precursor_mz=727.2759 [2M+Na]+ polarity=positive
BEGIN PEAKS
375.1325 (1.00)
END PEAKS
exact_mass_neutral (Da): 352.1423
So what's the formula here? C20H20N2O4
Key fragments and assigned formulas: 375.1325 C20H20N2NaO4+
Rings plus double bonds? 12
Instrument: Bruker timsTOF Pro 2
Collision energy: 40 eV
Collision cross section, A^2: 264.7
